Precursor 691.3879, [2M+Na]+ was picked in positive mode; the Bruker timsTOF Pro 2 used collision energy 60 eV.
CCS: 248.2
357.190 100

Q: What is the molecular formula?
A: C17H26N4O3
Q: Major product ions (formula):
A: 357.190 C17H26N4NaO3+
